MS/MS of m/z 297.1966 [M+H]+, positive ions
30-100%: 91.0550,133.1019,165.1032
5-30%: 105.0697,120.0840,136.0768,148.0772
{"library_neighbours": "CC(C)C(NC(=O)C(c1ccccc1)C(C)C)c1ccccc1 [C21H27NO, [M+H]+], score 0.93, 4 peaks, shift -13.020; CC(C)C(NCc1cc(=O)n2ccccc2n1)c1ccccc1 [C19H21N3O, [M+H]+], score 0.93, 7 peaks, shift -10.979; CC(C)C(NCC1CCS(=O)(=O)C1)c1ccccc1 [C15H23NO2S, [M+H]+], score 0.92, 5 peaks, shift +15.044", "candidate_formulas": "C19H24N2O (+1.6 ppm), C17H29O2P (-4.0 ppm), C18H29ClO (-4.6 ppm), C14H30FO3P (-7.9 ppm); 16 CHNOPSFCl formulas within 10 ppm", "formula": "C19H24N2O", "smiles": "CNC(=O)c1ccc(CNC(c2ccccc2)C(C)C)cc1", "instrument": "Bruker timsTOF Pro 2", "collision_energy": "20 eV", "ccs": "179.9"}
